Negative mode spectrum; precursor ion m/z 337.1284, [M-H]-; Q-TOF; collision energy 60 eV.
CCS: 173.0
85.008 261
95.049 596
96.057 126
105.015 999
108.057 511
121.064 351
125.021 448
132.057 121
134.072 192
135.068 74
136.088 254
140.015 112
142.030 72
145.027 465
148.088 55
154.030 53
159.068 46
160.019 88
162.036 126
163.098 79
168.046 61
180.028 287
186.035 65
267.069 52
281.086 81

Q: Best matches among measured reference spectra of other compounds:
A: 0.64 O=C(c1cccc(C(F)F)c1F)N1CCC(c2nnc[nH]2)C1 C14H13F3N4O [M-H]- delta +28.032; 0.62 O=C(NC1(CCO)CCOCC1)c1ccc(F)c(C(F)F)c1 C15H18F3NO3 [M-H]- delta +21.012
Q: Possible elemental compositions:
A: C11H23FN6OS2 (-0.6 ppm), C16H17F3N4O (+0.7 ppm), C13H19ClN8O (-4.0 ppm), C10H22N6O5S (-4.6 ppm); 60 CHNOPSFCl formulas within 10 ppm
Q: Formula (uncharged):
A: C16H17F3N4O
Q: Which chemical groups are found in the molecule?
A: amide, benzene ring, piperidine, aryl fluoride
Q: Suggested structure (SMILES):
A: Cc1nc(C2CCCN(C(=O)c3ccc(F)c(C(F)F)c3)C2)n[nH]1
Q: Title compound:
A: 1-[3-(difluoromethyl)-4-fluorobenzoyl]-3-(5-methyl-1H-1,2,4-triazol-3-yl)piperidine
